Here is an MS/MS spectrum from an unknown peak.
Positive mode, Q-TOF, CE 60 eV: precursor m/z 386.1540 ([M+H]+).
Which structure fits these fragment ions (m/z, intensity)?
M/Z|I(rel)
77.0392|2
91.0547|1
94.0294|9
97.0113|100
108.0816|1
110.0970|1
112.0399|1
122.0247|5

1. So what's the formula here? C20H23N3O3S
2. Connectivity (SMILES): CC(=O)N(Cc1ccsc1)C1CC12CCN(C(=O)c1ncccc1O)CC2
